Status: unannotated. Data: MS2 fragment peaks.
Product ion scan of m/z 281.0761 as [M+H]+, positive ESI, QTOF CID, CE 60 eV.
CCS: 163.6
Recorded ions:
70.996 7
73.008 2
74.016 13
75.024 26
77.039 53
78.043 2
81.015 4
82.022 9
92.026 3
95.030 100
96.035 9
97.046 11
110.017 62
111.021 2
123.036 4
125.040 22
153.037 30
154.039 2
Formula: C13H13FN2O2S
What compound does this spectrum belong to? 3-fluoro-4-methoxy-N-[(2-methyl-1,3-thiazol-4-yl)methyl]benzamide
Proposed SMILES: COc1ccc(C(=O)NCc2csc(C)n2)cc1F
